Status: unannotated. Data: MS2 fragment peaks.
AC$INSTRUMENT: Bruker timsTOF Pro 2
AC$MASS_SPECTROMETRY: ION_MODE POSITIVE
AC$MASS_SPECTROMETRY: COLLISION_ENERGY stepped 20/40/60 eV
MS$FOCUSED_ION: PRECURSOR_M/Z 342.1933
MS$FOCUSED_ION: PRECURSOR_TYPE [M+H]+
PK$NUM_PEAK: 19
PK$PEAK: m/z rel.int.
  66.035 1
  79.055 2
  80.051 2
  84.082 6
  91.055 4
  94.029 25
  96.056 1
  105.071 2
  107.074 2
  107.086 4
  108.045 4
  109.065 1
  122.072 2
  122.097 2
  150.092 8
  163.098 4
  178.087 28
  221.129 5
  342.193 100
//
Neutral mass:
341.1852
Precursor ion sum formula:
C18H24N5O2+
Main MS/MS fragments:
221.129 C12H17N2O2+; 178.087 C10H12NO2+; 163.098 C8H11N4+; 150.092 C9H12NO+; 108.045 C6H6NO+; 94.029 C5H4NO+
Any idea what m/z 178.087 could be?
C10H12NO2+
Interpret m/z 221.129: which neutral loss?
C6H7N3
What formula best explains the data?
C18H23N5O2
Best-matching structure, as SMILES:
CC(C)Cc1cc(C(=O)N2CCN(c3ncccn3)CC2)cc(O)n1
So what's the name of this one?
6-(2-methylpropyl)-4-[4-(pyrimidin-2-yl)piperazine-1-carbonyl]pyridin-2-ol
